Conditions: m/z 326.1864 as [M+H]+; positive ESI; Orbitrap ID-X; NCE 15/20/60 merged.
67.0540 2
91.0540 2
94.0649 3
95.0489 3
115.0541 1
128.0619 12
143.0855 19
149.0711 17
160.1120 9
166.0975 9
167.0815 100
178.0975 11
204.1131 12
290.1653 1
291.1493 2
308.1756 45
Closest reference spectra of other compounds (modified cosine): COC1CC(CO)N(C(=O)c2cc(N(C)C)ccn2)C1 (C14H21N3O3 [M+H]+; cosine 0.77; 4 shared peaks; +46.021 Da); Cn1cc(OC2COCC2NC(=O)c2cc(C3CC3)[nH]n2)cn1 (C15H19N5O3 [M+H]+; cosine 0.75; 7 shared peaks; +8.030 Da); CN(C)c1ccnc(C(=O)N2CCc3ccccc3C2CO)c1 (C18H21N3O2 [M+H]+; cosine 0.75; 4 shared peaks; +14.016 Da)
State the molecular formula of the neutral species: C19H23N3O2
Top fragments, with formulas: 308.1756 C19H22N3O+, 204.1131 C11H14N3O+, 149.0711 C8H9N2O+, 143.0855 C11H11+, 128.0619 C10H8+
Structure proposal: c12c(C(=O)NCC3(C(O)c4ccccc4)CC3)n[nH]c1CCCC2
